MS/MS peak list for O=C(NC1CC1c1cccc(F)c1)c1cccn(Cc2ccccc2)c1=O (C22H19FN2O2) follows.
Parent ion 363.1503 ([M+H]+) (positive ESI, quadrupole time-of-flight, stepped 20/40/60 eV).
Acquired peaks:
big peaks (30-100%): 91.0544 [C7H7+] 212.0711 [C13H10NO2+] | mid-size peaks (5-30%): 135.0607 [C9H8F+] 363.1511 [C22H20FN2O2+] | small peaks (0-5%): 115.0545 [C9H7+]
Collision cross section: 194.5
